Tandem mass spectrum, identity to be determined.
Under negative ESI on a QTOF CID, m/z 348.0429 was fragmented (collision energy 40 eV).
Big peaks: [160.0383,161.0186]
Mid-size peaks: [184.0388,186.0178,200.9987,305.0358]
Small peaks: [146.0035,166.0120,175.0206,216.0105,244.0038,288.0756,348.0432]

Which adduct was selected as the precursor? [M-H]-. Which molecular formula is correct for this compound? C16H10F3N3OS. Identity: 2-(pyridin-4-yl)-N-[4-(trifluoromethyl)phenyl]-1,3-thiazole-4-carboxamide. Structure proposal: c1(NC(=O)c2csc(-c3ccncc3)n2)ccc(C(F)(F)F)cc1.
